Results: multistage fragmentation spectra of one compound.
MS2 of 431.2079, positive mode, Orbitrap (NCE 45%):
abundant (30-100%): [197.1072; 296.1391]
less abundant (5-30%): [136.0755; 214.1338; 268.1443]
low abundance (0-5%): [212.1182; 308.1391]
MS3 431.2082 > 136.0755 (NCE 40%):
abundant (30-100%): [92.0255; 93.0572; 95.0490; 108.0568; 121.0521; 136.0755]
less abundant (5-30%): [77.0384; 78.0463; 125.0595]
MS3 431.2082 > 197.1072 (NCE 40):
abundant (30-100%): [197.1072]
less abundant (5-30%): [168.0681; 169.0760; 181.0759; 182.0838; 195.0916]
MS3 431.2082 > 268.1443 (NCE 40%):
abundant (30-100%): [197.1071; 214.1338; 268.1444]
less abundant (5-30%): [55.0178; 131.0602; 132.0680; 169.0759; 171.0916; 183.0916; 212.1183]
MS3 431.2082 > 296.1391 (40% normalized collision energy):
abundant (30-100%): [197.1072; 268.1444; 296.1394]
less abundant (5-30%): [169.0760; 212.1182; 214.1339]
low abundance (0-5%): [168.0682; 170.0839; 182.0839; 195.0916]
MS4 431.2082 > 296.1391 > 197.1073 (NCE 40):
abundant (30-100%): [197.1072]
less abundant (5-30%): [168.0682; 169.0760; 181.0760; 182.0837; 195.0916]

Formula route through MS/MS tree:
C25H27N4O3+ -(C17H17N3O2)-> C8H10NO+
C25H27N4O3+ -(C12H14N2O3)-> C13H13N2+
C25H27N4O3+ -(C9H9NO2)-> C16H18N3O+
C25H27N4O3+ -(C8H9NO)-> C17H18N3O2+ -(C4H5NO2)-> C13H13N2+
- What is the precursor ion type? [M+H]+
- Top-ranked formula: C25H26N4O3
- Translate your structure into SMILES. COc1cccc(N2CC(C(=O)N3CCC(c4ccc5cccnc5n4)CC3)CC2=O)c1
